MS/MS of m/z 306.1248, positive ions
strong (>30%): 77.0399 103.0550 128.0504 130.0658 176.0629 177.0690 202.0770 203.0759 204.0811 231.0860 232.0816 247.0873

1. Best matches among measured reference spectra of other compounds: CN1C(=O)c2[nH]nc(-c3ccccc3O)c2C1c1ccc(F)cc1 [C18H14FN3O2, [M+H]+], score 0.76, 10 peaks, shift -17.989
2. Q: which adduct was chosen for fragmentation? [M+H]+
3. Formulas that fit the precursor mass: C12H21Cl2N5 (+0.4 ppm), C9H22Cl2FN5O (-3.3 ppm), C18H15N3O2 (+3.6 ppm), C13H21FNO4P (-5.6 ppm), C13H13F2N7 (-8.3 ppm); 40 CHNOPSFCl formulas within 10 ppm
4. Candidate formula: C18H15N3O2
5. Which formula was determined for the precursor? C18H16N3O2+
6. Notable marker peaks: 77.0399 = phenyl
7. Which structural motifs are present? lactam, phenol, benzene ring, pyrazole
8. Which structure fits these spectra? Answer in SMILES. CN1C(=O)c2[nH]nc(-c3ccccc3O)c2C1c1ccccc1
9. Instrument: Bruker timsTOF Pro 2
10. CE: 60 eV
